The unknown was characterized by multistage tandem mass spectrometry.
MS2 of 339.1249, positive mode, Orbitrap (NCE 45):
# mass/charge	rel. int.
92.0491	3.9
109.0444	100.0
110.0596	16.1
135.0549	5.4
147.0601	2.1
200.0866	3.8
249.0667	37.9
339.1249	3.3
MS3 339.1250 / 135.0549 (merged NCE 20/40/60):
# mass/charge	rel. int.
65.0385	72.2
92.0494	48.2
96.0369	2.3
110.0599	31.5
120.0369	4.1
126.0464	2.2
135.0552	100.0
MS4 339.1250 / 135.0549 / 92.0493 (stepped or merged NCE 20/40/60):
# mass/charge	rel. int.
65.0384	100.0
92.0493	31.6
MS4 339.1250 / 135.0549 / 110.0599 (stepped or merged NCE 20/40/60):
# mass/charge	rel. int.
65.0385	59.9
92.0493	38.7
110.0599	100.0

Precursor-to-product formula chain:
C18H16FN4O2+, minus C11H9FN2O gives C7H7N2O+, minus CHNO gives C6H6N+
Question: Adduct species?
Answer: [M+H]+
Question: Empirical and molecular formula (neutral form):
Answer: C18H15FN4O2
Question: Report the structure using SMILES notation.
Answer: Cc1cccc(NC(=O)c2ccc(=O)n(Cc3cccc(F)c3)n2)n1
